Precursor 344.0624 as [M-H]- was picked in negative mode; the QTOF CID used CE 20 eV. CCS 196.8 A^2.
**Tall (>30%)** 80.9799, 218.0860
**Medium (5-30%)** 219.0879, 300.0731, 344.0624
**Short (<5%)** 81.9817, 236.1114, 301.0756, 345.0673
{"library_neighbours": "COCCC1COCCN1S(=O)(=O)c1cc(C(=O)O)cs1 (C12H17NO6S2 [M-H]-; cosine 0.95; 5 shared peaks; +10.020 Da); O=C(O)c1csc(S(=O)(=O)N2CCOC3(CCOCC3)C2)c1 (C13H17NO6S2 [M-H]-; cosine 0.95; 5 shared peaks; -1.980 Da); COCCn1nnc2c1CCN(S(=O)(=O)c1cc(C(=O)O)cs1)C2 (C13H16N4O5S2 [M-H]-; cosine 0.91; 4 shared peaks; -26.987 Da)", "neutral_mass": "345.0705", "candidate_formulas": "C17H16ClN3OS (-1.7 ppm), C14H19NO5S2 (-2.3 ppm), C14H11N5O6 (-3.6 ppm), C10H7F4N9O (-3.7 ppm), C8H15F4NO9 (+4.0 ppm); 92 CHNOPSFCl formulas within 10 ppm", "formula": "C14H19NO5S2", "groups": "carboxylic acid; sulfonamide; thiophene", "smiles": "O=C(O)c1csc(S(=O)(=O)NC(C2CC2)C2CCCCO2)c1"}
